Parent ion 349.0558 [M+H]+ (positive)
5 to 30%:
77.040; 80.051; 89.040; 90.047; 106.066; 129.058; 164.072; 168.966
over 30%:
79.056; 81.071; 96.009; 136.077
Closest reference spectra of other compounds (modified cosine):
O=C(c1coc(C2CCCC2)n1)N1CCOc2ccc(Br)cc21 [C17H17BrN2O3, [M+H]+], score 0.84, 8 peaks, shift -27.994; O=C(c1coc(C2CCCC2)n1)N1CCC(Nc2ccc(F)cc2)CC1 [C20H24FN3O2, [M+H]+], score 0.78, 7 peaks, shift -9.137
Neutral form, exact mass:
348.0473
Molecular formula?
C16H17BrN2O2
Elemental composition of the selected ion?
C16H18BrN2O2+
Product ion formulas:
164.072 C9H10NO2+, 136.077 C8H10NO+, 96.009 C4H2NO2+
Any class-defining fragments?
77.040 = phenyl
Resolved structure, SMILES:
N(C(=O)c1coc(C2CCCC2)n1)c1ccc(Br)cc1C
Instrument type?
Bruker timsTOF Pro 2
Which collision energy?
60 eV
CCS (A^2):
261.3
